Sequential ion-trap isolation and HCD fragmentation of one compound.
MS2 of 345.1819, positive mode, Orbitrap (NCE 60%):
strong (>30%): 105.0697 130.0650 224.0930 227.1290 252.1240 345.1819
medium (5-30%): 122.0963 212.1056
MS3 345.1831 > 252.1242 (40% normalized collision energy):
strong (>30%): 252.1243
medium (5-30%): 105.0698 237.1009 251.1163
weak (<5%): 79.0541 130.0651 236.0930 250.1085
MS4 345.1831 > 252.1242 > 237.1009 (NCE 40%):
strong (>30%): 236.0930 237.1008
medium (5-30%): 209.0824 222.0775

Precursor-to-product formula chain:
C20H21N6+ -(C6H7N)-> C14H14N5+ -(CH3)-> C13H11N5+
{"adduct": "[M+H]+", "formula": "C20H20N6", "smiles": "Cc1ccc(Nc2nc(Nc3ccccc3)nc3c2cnn3C)c(C)c1"}
